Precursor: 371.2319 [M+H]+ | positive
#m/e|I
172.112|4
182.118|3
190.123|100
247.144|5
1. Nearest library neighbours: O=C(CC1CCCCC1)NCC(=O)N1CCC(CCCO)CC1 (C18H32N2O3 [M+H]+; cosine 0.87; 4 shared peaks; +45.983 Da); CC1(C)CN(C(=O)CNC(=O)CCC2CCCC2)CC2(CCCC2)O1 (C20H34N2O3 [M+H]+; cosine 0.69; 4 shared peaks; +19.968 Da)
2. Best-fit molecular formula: C22H30N2O3
3. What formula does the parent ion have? C22H31N2O3+
4. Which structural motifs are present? amide; benzene ring; piperidine
5. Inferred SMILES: O=C(CCC1CCCC1)NCC(=O)N1CCCC2(C1)OCc1ccccc12
6. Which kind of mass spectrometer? Orbitrap ID-X
7. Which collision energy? 20% (normalized)
